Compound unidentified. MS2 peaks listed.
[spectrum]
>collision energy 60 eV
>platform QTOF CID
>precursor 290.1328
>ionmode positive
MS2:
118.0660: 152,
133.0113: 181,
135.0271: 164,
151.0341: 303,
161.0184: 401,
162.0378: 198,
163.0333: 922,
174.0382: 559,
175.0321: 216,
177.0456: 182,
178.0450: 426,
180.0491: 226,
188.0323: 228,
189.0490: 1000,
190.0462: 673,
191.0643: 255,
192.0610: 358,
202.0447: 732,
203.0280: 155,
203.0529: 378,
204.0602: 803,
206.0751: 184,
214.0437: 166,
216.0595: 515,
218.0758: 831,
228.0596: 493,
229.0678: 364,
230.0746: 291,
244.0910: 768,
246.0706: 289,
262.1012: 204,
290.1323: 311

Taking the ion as [M+H]+, the neutral mass is 290.1328 - 1.0073 = 289.1255 Da.
My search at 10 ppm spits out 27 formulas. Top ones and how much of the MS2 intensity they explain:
C15H19N3OS +2.2 ppm, 97%
C12H17F2N3O3 +6.0 ppm, 78%
C8H16FN9S +7.5 ppm, 88%
In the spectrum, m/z 190.0462 is attributed to C9H8N3S+ from C15H19N3OS, which C8H16FN9S cannot reproduce.
The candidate C15H19N3OS wins on explained fragment intensity; error +2.2 ppm, RDBE 8.
Assign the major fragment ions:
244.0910 C13H14N3S+, loss of C2H6O
218.0758 C11H12N3S+, loss of C4H8O
204.0602 C10H10N3S+, loss of C5H10O
189.0490 C10H9N2S+, loss of C5H11NO
163.0333 C8H7N2S+, loss of C7H13NO
Everything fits 1-{8-thia-4,6-diazatricyclo[7.4.0.0,2,7]trideca-1(9),2,4,6-tetraen-3-yl}piperidin-3-ol, C15H19N3OS, SMILES OC1CCCN(c2ncnc3sc4c(c23)CCCC4)C1.
